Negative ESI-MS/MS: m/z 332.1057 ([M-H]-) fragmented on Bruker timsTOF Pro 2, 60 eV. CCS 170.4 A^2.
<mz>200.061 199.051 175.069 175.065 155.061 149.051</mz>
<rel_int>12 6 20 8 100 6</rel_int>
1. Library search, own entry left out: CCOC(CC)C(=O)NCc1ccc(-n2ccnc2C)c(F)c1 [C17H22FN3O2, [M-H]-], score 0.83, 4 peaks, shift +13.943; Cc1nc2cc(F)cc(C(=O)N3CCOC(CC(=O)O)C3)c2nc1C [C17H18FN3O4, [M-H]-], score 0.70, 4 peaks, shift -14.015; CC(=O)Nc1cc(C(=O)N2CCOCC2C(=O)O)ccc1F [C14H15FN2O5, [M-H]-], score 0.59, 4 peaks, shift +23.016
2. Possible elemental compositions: C17H20NO4P (-0.1 ppm), C8H18ClF2N7O3 (+0.6 ppm), C16H16FN3O4 (+1.5 ppm), C8H21ClFN7O2S (-6.1 ppm), C24H15NO (-7.2 ppm); 66 CHNOPSFCl formulas within 10 ppm
3. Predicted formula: C16H16FN3O4
4. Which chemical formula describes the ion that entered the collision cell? C16H15FN3O4-
5. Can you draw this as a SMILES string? Cc1nc2cc(F)cc(C(=O)N3CCOC(C(=O)O)C3)c2nc1C
